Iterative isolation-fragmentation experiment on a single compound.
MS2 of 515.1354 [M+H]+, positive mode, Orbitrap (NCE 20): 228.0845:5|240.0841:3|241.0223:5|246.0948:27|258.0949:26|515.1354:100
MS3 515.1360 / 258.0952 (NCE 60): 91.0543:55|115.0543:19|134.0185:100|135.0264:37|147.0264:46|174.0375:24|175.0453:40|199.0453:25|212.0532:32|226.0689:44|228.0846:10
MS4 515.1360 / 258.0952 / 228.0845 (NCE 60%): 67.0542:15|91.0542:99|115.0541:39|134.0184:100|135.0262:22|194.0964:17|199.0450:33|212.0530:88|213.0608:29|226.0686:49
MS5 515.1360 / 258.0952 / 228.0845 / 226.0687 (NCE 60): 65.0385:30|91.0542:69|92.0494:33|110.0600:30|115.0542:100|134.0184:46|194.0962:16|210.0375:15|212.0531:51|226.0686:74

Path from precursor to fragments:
C25H22F3N4O3S+, minus C10H6F3N3O2 gives C15H16NOS+, minus CH2O gives C14H14NS+, minus H2 gives C14H12NS+
FORMULA	C25H21F3N4O3S
SMILES	s1cc(-c2ccccc2)nc1C1(CNC(=O)c2cccc(-c3noc(C(F)(F)F)n3)c2)CCOCC1
